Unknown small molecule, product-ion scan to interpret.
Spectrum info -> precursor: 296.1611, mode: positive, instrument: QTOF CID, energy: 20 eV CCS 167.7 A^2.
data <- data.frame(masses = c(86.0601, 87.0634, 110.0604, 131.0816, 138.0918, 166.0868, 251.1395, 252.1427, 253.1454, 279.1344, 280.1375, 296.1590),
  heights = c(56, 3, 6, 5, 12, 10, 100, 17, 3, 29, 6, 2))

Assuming [M+H]+, subtracting the adduct gives 296.1611 - 1.0073 = 295.1538 Da for the neutral.
Accurate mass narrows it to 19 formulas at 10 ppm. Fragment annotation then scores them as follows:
C11H22FN3O5 -1.8 ppm, 79%
C14H21N3O4 +2.1 ppm, 89%
C12H23F2N3OS +2.8 ppm, 83%
C8H22N7O3P +5.6 ppm, 89%
Coverage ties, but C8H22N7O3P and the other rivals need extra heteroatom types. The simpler C14H21N3O4 is right (+2.1 ppm; RDBE 6).
Candidate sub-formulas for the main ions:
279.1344 C14H19N2O4+, loss of ammonia (H3N)
251.1395 C13H19N2O3+, loss of formamide (or NH3 + CO) (CH3NO)
166.0868 C9H12NO2+, loss of C5H10N2O2
138.0918 C8H12NO+, loss of C6H10N2O3
131.0816 C5H11N2O2+, loss of C9H11NO2
110.0604 C6H8NO+, loss of C8H14N2O3
86.0601 C4H8NO+, loss of C10H14N2O3
With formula C14H21N3O4, the structure that explains the spectrum is CCc1noc(CC)c1CC(=O)N1CCOCC1C(N)=O.
Any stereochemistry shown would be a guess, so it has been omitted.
